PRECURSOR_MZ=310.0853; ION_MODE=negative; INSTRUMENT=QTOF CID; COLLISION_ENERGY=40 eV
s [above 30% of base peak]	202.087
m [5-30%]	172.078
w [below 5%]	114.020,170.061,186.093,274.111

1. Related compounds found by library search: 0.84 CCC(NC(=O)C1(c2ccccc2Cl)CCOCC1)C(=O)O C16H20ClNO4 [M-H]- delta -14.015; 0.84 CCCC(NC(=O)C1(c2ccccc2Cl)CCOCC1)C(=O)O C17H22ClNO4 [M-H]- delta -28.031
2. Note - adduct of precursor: [M-H]-
3. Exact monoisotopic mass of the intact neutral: 311.0924
4. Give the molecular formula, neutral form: C15H18ClNO4
5. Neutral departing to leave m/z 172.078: C4H7ClO3
6. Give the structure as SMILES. CC(NC(=O)C1(c2ccccc2Cl)CCOCC1)C(=O)O
7. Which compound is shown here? (2S)-2-{[4-(2-chlorophenyl)oxan-4-yl]formamido}propanoic acid
